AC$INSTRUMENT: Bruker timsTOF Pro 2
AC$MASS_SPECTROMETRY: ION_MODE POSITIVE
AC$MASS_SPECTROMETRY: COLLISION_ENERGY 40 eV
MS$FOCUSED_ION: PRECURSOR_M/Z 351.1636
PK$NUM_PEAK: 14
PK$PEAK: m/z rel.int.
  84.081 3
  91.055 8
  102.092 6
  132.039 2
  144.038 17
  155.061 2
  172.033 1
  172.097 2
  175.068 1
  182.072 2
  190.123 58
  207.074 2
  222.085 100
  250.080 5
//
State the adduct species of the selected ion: [M+H]+
Top-ranked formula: C17H20F2N4O2
Predicted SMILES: O=C(Nc1cnn(C(F)F)c1)C(c1ccccc1)N1CCC(O)CC1
